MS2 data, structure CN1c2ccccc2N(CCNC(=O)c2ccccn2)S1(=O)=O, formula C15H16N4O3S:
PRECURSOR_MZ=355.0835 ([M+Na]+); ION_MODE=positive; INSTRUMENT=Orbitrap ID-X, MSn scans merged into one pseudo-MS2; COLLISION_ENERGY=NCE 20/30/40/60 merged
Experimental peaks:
291.1219 = 100 = C15H16N4NaO+ | 355.0831 = 19 = C15H16N4NaO3S+ | 145.0370 = 15 = C6H6N2NaO+ | 157.0366 = 6 = C7H6N2NaO+
